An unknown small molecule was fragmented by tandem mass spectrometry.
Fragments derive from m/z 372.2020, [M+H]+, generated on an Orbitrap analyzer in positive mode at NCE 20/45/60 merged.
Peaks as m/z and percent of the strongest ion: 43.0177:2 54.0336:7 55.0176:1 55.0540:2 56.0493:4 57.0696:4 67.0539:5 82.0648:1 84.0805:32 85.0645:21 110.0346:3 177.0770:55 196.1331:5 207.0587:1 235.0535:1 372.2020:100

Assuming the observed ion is [M+H]+, M is 372.2020 - 1.0073 = 371.1947 Da.
Accurate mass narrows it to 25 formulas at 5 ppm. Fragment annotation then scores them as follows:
C13H26N9O2P 0.0 ppm, 98%
C14H26ClN9O -0.4 ppm, 98%
C19H25N5O3 -2.7 ppm, 98%
Parsimony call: C19H25N5O3 (-2.7 ppm, RDBE 10) beats C13H26N9O2P, which covers the fragments equally but needs more heteroatom kinds.
Breaking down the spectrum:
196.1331 C11H18NO2+, loss of C8H8N4O
177.0770 C8H9N4O+, loss of C11H17NO2
85.0645 C5H9O+, loss of C14H17N5O2
84.0805 C5H10N+, loss of C14H16N4O3
67.0539 C5H7+, loss of C14H19N5O3
56.0493 C3H6N+, loss of C16H20N4O3
54.0336 C3H4N+, loss of C16H22N4O3
Rough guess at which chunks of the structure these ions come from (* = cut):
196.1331 *CC1CCN(C(=O)C2CCCCO2)C1
177.0770 *Oc1ccc2nnc(C3CC3)n2n1
85.0645 *C1CCCCO1
84.0805 *CC1CCN(*)C1
The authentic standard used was 3-[({3-cyclopropyl-[1,2,4]triazolo[4,3-b]pyridazin-6-yl}oxy)methyl]-1-(oxane-2-carbonyl)pyrrolidine, C19H25N5O3, SMILES C1C(COc2ccc3nnc(C4CC4)n3n2)CCN1C(=O)C1CCCCO1.
